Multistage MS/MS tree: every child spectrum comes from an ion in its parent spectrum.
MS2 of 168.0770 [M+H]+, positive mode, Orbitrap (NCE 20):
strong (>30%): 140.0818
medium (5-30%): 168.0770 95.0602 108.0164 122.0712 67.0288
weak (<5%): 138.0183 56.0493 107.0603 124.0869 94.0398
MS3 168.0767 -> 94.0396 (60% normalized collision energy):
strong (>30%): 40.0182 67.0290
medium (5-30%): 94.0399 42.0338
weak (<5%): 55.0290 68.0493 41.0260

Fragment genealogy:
C7H10N3O2+ -(C3H6O2)-> C4H4N3+
- Anyone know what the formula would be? C7H9N3O2
- Structure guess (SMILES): OC(=O)c1cncc(NCC)n1
